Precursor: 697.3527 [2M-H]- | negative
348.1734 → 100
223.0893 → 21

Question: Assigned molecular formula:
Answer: C18H24FN3O3
Question: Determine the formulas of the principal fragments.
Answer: 348.1734 C18H23FN3O3-, 223.0893 C11H12FN2O2-
Question: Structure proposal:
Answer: C1(NC(=O)N2CCN(C(=O)c3ccc(O)cc3F)CC2)CCCCC1
Question: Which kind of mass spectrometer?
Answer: Bruker timsTOF Pro 2
Question: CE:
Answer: 20/40/60 eV combined
Question: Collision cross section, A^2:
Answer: 272.1
